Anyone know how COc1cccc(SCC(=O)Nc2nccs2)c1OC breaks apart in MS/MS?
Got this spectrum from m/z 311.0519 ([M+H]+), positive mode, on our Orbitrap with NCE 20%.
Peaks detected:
101.0166 (int. 100) C3H5N2S+; 311.0519 (int. 16) C13H15N2O3S2+; 183.0474 (int. 16) C9H11O2S+; 172.9838 (int. 6) C5H5N2OS2+
